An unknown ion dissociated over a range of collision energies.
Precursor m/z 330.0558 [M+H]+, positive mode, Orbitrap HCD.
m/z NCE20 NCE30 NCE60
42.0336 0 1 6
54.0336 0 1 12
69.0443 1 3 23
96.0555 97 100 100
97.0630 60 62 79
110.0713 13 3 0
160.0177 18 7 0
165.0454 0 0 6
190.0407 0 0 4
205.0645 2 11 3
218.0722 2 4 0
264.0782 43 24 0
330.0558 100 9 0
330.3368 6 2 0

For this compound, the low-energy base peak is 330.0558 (C12H13FN3O5S+) and the high-energy base peak is 96.0555 (C4H6N3+).
{"fragments": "160.0177 C4H6N3O2S+, 97.0630 C4H7N3+, 96.0555 C4H6N3+, 69.0443 C3H5N2+", "formula": "C12H12FN3O5S", "smiles": "Cn1ccc(NS(=O)(=O)c2ccc(OCC(=O)O)c(F)c2)n1"}
